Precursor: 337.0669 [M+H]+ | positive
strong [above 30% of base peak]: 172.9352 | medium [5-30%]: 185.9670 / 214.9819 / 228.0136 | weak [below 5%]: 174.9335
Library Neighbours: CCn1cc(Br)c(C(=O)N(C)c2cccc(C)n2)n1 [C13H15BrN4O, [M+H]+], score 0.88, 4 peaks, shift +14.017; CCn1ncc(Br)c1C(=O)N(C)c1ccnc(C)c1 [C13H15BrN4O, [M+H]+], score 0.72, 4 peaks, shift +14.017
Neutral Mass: 336.0586
Formula: C14H17BrN4O
Name: 4-bromo-N-methyl-N-(3-methylpyridin-2-yl)-1-(propan-2-yl)-1H-pyrazole-3-carboxamide
Smiles: Cc1cccnc1N(C)C(=O)c1nn(C(C)C)cc1Br
Instrument: Bruker timsTOF Pro 2
Collision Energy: 40 eV
Ccs: 170.4
